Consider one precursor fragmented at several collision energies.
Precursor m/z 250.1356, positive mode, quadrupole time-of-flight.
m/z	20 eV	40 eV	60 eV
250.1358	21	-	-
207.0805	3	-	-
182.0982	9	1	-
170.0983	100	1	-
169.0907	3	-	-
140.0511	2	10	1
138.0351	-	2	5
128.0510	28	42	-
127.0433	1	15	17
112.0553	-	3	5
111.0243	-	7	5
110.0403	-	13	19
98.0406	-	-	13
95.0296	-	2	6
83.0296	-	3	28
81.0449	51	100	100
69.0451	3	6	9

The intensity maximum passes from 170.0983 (C9H13FNO+) at low energy to 81.0449 (C4H5N2+) at high energy.
1. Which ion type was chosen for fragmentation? [M+H]+
2. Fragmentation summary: 170.0983 C9H13FNO+; 140.0511 C7H7FNO+; 128.0510 C6H7FNO+; 127.0433 C6H6FNO+; 110.0403 C6H5FN+; 98.0406 C5H5FN+; 83.0296 C5H4F+; 81.0449 C4H5N2+
3. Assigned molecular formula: C13H16FN3O
4. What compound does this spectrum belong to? 4-fluoro-N-[(1H-imidazol-2-yl)methyl]-2-propoxyaniline
5. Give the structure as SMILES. CCCOc1cc(F)ccc1NCc1ncc[nH]1
